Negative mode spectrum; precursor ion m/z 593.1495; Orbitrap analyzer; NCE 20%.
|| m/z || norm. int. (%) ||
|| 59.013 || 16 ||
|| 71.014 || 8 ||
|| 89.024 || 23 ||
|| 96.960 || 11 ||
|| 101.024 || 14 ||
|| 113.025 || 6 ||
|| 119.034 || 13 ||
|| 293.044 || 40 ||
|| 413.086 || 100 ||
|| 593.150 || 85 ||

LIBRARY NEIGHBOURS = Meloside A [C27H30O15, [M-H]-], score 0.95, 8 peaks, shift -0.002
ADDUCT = [M-H]-
FORMULA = C27H30O15
FRAGMENTS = 413.086 C21H17O9-; 293.044 C17H9O5-; 101.024 C4H5O3-; 89.024 C3H5O3-; 59.013 C2H3O2-
NEUTRAL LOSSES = C6H12O6 (a hexose) to 413.086
DIAGNOSTIC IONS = 113.025 = hexuronic-acid or hexose ring fragment, 59.013 = acetate or sugar cross-ring ion
CLASS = Flavonoids / Flavonoid glycosides
NP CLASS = Shikimates and Phenylpropanoids / Flavonoids / Flavones
SMILES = O=c1cc(-c2ccc(O)cc2)oc2c(C3OC(CO)C(O)C(O)C3OC3OC(CO)C(O)C(O)C3O)c(O)cc(O)c12
REPORTED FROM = Cannabis sativa, Trollius ledebouri and 1 more
